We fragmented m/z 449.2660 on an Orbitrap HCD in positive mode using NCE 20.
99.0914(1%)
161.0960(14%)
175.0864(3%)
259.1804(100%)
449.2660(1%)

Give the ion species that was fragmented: [M+H]+
Candidate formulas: C25H32N6O2 (+0.1 ppm), C22H36ClF3N4 (+1.5 ppm), C16H38ClFN6O5 (+2.5 ppm), C21H41Cl2F3N2 (-2.6 ppm), C20H40F3O5P (+4.9 ppm); 54 CHNOPSFCl formulas within 5 ppm
MolecularFormula: C25H32N6O2
Please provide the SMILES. C1CN(Cc2nnnn2-c2ccc(OCC)cc2)CCN1C(=O)c1ccc(C(C)(C)C)cc1
